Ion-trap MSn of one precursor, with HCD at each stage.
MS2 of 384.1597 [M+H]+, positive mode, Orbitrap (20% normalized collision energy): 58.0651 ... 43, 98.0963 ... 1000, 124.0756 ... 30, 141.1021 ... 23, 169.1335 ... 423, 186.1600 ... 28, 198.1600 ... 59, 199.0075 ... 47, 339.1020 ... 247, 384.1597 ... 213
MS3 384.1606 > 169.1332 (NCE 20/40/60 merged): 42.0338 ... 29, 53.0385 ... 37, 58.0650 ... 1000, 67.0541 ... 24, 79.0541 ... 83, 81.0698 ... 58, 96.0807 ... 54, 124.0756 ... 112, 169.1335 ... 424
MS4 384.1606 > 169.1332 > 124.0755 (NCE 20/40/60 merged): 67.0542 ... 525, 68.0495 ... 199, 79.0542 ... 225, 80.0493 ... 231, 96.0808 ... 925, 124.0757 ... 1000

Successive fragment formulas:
C19H28Cl2N3O+ -(C10H11Cl2N)-> C9H17N2O+ -(C2H7N)-> C7H10NO+
{"formula": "C19H27Cl2N3O", "smiles": "Clc1cc(Cl)ccc1C1CC1CNC(=O)N1CCC(CN(C)C)CC1"}
